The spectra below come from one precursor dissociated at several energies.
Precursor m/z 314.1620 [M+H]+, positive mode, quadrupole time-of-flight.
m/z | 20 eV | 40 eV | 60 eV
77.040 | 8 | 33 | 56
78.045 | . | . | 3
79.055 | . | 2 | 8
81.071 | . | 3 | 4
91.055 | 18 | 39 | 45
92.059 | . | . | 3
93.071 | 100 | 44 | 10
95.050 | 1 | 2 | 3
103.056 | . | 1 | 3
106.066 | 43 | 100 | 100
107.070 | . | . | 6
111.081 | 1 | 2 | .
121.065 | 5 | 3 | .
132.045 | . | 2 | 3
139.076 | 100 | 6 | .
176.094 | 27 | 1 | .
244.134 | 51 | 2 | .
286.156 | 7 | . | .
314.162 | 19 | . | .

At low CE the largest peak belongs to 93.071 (C7H9+); by high CE, 106.066 (C7H8N+) is largest.
What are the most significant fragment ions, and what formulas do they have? 244.134 C15H18NO2+; 176.094 C8H10N5+; 139.076 C8H11O2+; 106.066 C7H8N+; 93.071 C7H9+; 91.055 C7H7+; 77.040 C6H5+. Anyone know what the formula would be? C16H19N5O2. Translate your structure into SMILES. O=C(Nc1ccc(Cc2nnn[nH]2)cc1)C1CC12CCOCC2.
